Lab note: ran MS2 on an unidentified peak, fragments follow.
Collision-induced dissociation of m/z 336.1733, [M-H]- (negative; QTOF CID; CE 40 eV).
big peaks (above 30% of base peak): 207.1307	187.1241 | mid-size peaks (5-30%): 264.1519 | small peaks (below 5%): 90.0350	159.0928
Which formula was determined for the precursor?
C17H23FN3O3-
Neutral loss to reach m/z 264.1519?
C3H4O2
Chemical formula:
C17H24FN3O3
Does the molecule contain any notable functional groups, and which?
carboxylic acid; amide; tertiary amine; aniline nitrogen; benzene ring; piperazine; aryl fluoride
What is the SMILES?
CCN1CCN(c2ccc(C(=O)N(C)CCC(=O)O)cc2F)CC1
